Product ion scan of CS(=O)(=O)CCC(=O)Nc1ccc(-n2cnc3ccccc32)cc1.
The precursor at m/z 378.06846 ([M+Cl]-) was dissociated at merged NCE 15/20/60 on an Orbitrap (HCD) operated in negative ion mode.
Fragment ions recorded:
(63.96193, 30)
(78.98537, 50)
(132.99591, 5)
(208.08741, 4)
(342.09169, 100)
(378.06907, 2)
